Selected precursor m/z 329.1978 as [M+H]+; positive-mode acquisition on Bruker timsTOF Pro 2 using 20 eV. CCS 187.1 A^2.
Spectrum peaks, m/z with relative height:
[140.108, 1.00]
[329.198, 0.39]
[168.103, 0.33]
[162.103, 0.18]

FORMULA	C18H24N4O2
RDBE	9
GROUPS	amide, lactam, benzene ring, imidazole
SMILES	Cc1nc2cc(NC(=O)C(C(C)C)N3CCCC3=O)ccc2n1C
